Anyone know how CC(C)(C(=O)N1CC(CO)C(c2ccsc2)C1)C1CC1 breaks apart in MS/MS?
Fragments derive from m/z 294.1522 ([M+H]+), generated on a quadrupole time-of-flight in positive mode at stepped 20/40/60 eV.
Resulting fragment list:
strong (>30%): 294.153 210.059
medium (5-30%): 97.011 149.043 115.055 134.019 137.043 123.027 83.086 147.027 184.080 192.049
weak (<5%): 103.055 105.070 126.056 180.048 91.055 175.022 79.055
Collision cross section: 169.6
